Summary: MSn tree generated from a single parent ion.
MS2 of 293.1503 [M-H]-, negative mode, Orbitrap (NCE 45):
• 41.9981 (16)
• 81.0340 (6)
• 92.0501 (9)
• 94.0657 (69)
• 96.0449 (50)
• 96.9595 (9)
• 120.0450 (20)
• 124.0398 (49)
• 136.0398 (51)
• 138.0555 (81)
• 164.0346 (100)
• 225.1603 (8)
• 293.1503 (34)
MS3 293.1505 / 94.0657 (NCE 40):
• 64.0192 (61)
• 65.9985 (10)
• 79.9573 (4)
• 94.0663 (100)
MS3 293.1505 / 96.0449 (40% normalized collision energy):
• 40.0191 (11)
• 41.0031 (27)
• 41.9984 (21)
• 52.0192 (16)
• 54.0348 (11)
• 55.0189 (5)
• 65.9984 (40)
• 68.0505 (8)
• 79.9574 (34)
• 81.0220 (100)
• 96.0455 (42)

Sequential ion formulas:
C15H21N2O4-, minus C9H13NO4 gives C6H8N-
C15H21N2O4-, minus C10H15NO3 gives C5H6NO-
{"formula": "C15H22N2O4", "smiles": "CCC1(NC(=O)Cn2c(C)cc(O)cc2=O)CCOCC1"}
